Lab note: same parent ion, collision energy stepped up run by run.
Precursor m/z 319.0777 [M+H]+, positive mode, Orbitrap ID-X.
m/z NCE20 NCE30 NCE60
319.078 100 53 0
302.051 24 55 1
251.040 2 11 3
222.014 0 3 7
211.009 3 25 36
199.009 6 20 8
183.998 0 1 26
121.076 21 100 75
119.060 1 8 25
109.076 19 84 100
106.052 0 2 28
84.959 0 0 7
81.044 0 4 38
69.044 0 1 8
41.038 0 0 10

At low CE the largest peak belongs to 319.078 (C15H16ClN4S+); by high CE, 109.076 (C6H9N2+) is largest.
{"fragments": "302.051 C15H13ClN3S+, 251.040 C12H12ClN2S+, 211.009 C9H8ClN2S+, 199.009 C8H8ClN2S+, 183.998 C8H7ClNS+, 121.076 C7H9N2+, 119.060 C7H7N2+, 109.076 C6H9N2+", "formula": "C15H15ClN4S", "smiles": "Cc1ccc(Cl)c2sc(N3CC(Cn4ccnc4)C3)nc12"}
